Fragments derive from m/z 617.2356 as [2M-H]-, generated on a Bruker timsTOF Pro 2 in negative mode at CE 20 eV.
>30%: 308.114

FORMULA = C15H19NO6
PRECURSOR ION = C30H37N2O12-
FRAGMENTS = 308.114 C15H18NO6-
